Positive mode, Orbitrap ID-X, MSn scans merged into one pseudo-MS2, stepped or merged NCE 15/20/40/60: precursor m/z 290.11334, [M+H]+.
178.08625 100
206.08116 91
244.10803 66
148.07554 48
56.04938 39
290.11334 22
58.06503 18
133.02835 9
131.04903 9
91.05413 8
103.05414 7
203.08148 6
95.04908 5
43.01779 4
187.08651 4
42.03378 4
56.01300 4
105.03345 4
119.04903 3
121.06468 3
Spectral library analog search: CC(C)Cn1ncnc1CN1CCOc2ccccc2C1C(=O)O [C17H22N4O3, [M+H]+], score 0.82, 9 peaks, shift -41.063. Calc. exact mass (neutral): 289.1063. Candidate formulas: C12H17F2N3OS (+0.1 ppm), C14H15N3O4 (-0.7 ppm), C11H19ClF3NO2 (+1.5 ppm), C8H16N7O3P (+2.9 ppm), C15H16FN3S (+4.0 ppm); 14 CHNOPSFCl formulas within 5 ppm. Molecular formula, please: C14H15N3O4. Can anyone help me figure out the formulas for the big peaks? 244.10803 C13H14N3O2+, 206.08116 C11H12NO3+, 178.08625 C10H12NO2+. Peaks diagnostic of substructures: 91.05413 = benzyl/tropylium. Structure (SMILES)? Cc1nc(CN2CCOc3ccccc3C2C(=O)O)no1.
